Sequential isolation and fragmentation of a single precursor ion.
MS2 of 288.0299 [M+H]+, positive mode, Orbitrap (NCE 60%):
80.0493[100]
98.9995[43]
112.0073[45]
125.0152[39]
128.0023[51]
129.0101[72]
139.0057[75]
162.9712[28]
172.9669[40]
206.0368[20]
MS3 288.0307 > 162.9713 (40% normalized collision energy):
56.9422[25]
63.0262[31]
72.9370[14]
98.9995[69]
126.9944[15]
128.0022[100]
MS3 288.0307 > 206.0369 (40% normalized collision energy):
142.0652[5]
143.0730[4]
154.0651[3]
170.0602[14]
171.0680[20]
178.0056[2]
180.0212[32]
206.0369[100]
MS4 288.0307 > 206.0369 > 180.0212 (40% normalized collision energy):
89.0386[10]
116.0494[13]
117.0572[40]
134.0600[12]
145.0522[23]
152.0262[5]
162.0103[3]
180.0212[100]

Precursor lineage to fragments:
C11H12Cl2N3O2+ -(C5H7N3O)-> C6H5Cl2O+
Q: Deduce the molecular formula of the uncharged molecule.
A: C11H11Cl2N3O2
Q: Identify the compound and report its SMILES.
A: OCc1cn(CCOc2c(Cl)cccc2Cl)nn1
